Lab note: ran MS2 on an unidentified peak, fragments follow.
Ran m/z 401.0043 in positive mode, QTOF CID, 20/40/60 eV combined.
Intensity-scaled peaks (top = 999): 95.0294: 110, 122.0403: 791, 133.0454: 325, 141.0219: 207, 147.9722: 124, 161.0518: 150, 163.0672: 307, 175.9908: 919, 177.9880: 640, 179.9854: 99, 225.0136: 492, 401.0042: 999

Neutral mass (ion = [M+H]+): 401.0043 - 1.0073 = 399.9970 Da.
249 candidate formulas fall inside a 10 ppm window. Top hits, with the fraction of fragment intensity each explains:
C17H12F3O2PS2 +0.5 ppm, 100%
C11H6F2N8O3S2 -0.5 ppm, 100%
C15H11Cl2FN4O2S +1.6 ppm, 100%
Coverage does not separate C15H11Cl2FN4O2S from C17H12F3O2PS2; the formula is C15H11Cl2FN4O2S (+1.6 ppm, RDBE 11).
Fragment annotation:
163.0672 C9H8FN2+, loss of C6H4Cl2N2O2S
161.0518 C9H6FN2+, loss of C6H6Cl2N2O2S
141.0219 C6H6ClN2+, loss of C9H6ClFN2O2S
95.0294 C6H4F+, loss of C9H8Cl2N4O2S
Proposed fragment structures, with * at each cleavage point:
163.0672 *c1cnn(-c2ccccc2F)c1
161.0518 *c1cnn(-c2ccccc2F)c1
95.0294 *c1ccccc1F
Hence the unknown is Cc1nc(NS(=O)(=O)c2cnn(-c3ccccc3F)c2)c(Cl)cc1Cl, corresponding to C15H11Cl2FN4O2S.
